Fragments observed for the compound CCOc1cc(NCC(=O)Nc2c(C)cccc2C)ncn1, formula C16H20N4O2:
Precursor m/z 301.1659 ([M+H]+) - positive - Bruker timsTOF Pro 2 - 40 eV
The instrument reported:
- >30%: 124.051
- 5-30%: 134.097, 147.068, 152.083, 162.092, 201.104
- <5%: 79.029, 122.097, 144.082, 172.077
CCS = 180.7
